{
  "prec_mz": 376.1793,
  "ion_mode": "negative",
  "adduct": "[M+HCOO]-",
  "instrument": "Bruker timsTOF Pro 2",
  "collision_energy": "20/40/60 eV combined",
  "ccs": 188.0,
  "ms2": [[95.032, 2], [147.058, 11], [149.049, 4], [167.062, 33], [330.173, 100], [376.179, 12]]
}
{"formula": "C17H22FN5O", "groups": "urea; benzene ring; aryl fluoride", "smiles": "O=C(NCCc1nnc2n1CCCCC2)NCc1ccccc1F"}
